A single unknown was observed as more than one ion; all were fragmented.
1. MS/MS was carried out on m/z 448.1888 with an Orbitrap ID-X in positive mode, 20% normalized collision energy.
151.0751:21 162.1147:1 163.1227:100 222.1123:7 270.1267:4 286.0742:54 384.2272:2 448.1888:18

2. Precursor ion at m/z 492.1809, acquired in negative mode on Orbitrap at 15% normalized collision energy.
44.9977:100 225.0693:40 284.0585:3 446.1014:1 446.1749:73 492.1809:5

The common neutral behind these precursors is 447.1815 from 448.1888 as [M+H]+, 447.1827 from 492.1809 as [M+HCOO]-.
What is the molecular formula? C22H29N3O5S
Q: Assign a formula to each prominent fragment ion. from the [M+HCOO]- precursor, 446.1749 C22H28N3O5S-, 284.0585 C12H14NO5S-, 225.0693 C10H13N2O2S-
Resolved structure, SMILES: COc1ccc(CC(=O)NCCS(=O)(=O)N2CCN(c3ccccc3)CC2)cc1OC
